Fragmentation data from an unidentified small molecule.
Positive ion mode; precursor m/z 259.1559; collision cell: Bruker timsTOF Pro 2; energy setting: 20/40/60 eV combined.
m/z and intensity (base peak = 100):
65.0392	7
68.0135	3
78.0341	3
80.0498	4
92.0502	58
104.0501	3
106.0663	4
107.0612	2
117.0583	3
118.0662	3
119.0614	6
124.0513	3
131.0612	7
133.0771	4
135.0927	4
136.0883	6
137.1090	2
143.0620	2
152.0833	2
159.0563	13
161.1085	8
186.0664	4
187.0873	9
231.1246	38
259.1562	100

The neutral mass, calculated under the [M+H]+ assumption, is 259.1559 - 1.0073 = 258.1486 Da.
10 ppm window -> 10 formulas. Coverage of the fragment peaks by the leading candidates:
C14H18N4O +2.2 ppm, 100%
C11H19FN4O2 -2.2 ppm, 52%
C12H23N2O2P -4.2 ppm, 46%
C7H15FN10 +8.2 ppm, 89%
Peak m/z 152.0833 is consistent with C7H10N3O+, a subformula of C14H18N4O but not of C7H15FN10.
Selected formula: C14H18N4O (error +2.2 ppm, RDBE 8).
Main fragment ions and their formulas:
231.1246 C12H15N4O+, loss of ethylene (C2H4)
186.0664 C10H8N3O+, loss of C4H11N
136.0883 C7H10N3+, loss of C7H9NO
135.0927 C8H11N2+, loss of C6H8N2O
133.0771 C8H9N2+, loss of C6H10N2O
119.0614 C7H7N2+, loss of C7H12N2O
106.0663 C7H8N+, loss of C7H11N3O
92.0502 C6H6N+, loss of C8H13N3O
80.0498 C5H6N+, loss of C9H13N3O
Structural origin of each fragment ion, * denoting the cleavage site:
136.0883 *CN(CC)c1cc(*)ncn1
135.0927 *N(CC)Cc1ccccn1
133.0771 *N(CC)Cc1ccccn1
119.0614 *CN(*)Cc1ccccn1
Pretty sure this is CCOc1cc(N(CC)Cc2ccccn2)ncn1 - formula checks out as C14H18N4O.
